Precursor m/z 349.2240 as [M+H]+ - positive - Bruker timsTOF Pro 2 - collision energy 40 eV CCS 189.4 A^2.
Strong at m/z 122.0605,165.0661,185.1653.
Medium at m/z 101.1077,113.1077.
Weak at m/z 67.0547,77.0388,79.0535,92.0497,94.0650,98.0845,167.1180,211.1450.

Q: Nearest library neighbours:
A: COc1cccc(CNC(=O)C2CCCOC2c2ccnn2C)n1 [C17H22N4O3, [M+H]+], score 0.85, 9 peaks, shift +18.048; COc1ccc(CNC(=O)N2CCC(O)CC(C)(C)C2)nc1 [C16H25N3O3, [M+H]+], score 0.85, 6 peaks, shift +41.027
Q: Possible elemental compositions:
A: C18H28N4O3 (+1.7 ppm), C16H33N2O4P (-3.1 ppm), C18H28F4N2 (-6.1 ppm); 22 CHNOPSFCl formulas within 10 ppm
Q: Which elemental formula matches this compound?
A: C18H28N4O3
Q: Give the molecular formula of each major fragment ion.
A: 185.1653 C10H21N2O+, 165.0661 C8H9N2O2+, 122.0605 C7H8NO+
Q: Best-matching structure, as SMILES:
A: COc1cccc(CNC(=O)N2CCN(C3CCOCC3)CC2C)n1
